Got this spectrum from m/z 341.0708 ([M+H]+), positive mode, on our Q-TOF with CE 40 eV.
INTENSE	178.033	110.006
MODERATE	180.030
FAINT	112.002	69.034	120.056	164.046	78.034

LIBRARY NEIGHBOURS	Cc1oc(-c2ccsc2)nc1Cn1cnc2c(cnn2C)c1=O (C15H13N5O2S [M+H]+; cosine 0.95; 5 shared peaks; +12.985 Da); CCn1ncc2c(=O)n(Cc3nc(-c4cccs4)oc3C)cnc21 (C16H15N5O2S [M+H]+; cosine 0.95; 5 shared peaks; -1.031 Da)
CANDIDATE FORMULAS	C16H12N4O3S (+1.5 ppm), C13H13FN4O4S (-1.9 ppm), C13H10F2N4O5 (+4.7 ppm), C22H13O2P (-5.3 ppm), C13H18F2O4S2 (+6.1 ppm); 119 CHNOPSFCl formulas within 10 ppm
FORMULA	C16H12N4O3S
SMILES	Cc1oc(-c2cccs2)nc1Cn1c(-c2ccccn2)noc1=O
NAME	4-{[5-methyl-2-(thiophen-2-yl)-1,3-oxazol-4-yl]methyl}-3-(pyridin-2-yl)-4,5-dihydro-1,2,4-oxadiazol-5-one
